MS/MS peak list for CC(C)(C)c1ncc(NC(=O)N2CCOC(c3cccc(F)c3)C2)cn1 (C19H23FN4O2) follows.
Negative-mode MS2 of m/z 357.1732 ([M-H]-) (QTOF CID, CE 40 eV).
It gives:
84.046   23
95.031   101
109.046   53
121.045   22
123.024   97
125.040   38
130.066   32
134.041   23
135.080   89
137.040   61
148.056   45
150.072   1000
150.103   871
151.056   42
158.061   21
160.077   46
162.072   22
176.083   31
178.067   27
180.083   197
